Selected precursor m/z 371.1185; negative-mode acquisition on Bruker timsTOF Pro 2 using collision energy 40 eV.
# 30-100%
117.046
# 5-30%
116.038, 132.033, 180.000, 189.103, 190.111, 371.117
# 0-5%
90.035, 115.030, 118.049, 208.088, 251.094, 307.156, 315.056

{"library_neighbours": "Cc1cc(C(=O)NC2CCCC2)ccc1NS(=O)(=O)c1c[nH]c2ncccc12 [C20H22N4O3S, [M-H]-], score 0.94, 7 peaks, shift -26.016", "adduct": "[M-H]-", "formula": "C18H20N4O3S", "groups": "amide; aniline nitrogen; sulfonamide; benzene ring; pyridine", "smiles": "CC(C)(C)NC(=O)c1ccc(NS(=O)(=O)c2c[nH]c3ncccc23)cc1"}
